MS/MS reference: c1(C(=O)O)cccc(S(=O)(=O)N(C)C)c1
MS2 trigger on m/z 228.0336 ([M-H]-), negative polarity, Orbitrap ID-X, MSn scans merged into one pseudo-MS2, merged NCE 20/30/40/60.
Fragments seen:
63.962(1000)
64.970(412)
108.012(507)
141.001(316)
228.033(82)
